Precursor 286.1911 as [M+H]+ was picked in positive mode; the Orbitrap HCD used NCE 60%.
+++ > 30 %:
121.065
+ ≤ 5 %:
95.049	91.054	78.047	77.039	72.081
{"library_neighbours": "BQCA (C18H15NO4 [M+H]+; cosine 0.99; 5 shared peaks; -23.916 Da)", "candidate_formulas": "C7H21F2N9O (+0.4 ppm), C17H23N3O (-1.0 ppm), C9H25ClFN7 (-2.0 ppm), C12H23F4N3 (+3.6 ppm), C10H20FN9 (+4.4 ppm)", "formula": "C17H23N3O", "precursor_ion": "C17H24N3O+", "fragments": "121.065 C8H9O+, 95.049 C6H7O+, 91.054 C7H7+", "rdbe": "8", "groups": "methoxy; tertiary amine; benzene ring; pyridine", "smiles": "c1ccc(N(CCN(C)C)Cc2ccc(OC)cc2)nc1", "name": "Mepyramine"}
